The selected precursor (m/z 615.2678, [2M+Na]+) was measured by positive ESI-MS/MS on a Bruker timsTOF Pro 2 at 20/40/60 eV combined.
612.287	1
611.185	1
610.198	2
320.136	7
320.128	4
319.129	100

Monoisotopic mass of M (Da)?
296.1386
What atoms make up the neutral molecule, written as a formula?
C15H16N6O
